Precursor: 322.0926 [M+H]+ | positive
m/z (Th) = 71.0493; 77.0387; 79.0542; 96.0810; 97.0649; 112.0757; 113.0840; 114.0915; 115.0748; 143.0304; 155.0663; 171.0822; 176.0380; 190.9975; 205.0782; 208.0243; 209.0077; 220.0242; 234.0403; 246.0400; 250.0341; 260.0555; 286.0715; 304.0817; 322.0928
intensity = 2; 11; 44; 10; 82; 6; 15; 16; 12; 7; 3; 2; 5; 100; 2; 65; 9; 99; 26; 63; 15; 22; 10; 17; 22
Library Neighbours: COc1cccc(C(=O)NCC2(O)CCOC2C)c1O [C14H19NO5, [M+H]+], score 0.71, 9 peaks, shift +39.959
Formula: C13H17F2NO4S
Groups: alcohol; sulfonamide; benzene ring; aryl fluoride
Smiles: Cc1cc(F)c(S(=O)(=O)NCC2CCC(CO)O2)c(F)c1
Instrument: Bruker timsTOF Pro 2
Collision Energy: 20 eV
Ccs: 174.6
